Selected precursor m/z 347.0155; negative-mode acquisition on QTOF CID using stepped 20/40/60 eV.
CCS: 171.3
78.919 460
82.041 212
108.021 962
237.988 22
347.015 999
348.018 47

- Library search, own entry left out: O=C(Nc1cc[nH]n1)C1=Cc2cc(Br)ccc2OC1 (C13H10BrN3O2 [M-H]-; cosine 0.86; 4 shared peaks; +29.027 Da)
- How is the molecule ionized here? [M-H]-
- Which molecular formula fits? C14H13BrN4O2
- Which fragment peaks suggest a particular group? 78.919 = bromide
- How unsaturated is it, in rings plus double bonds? 10
- SMILES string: O=C(Nc1cc[nH]n1)C1CCN(c2ccccc2Br)C1=O
